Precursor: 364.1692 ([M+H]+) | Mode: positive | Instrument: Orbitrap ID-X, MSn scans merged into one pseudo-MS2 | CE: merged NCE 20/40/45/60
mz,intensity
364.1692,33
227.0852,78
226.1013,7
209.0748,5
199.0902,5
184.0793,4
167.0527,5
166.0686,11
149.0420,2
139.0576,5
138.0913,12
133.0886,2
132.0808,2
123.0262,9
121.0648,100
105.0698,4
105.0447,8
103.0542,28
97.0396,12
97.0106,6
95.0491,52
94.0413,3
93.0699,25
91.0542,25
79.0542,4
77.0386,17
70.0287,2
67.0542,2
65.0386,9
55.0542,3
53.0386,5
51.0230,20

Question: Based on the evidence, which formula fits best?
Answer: C18H25N3O3S
Question: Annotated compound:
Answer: Biotinyl tyramide
Question: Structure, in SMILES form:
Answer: O=C(CCCCC1SCC2NC(=O)NC21)NCCc1ccc(O)cc1
